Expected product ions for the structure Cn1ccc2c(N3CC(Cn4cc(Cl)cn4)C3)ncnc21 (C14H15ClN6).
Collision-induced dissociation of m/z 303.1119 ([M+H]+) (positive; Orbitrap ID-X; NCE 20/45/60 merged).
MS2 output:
large [>30%]: 161.082 [C8H9N4+], 201.114 [C11H13N4+], 303.112 [C14H16ClN6+]
medium [5-30%]: 115.006 [C4H4ClN2+], 132.056 [C7H6N3+], 155.037 [C7H8ClN2+]
small [<5%]: 70.065 [C4H8N+], 186.090 [C10H10N4+]
